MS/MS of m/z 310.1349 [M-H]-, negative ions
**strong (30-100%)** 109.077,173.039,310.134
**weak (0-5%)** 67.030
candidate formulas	C13H21N5O2S (+1.9 ppm), C10H20ClF2N7 (-4.8 ppm), C11H20F3N5S (+9.7 ppm); 30 CHNOPSFCl formulas within 10 ppm
formula	C13H21N5O2S
precursor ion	C13H20N5O2S-
groups	sulfonamide; pyrazole
smiles	c1(NS(=O)(=O)c2cnn(C(C)C)c2)cc(C(C)(C)C)n[nH]1
name	N-(3-tert-butyl-1H-pyrazol-5-yl)-1-(propan-2-yl)-1H-pyrazole-4-sulfonamide
instrument	Bruker timsTOF Pro 2
collision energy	stepped 20/40/60 eV
ccs	177.0
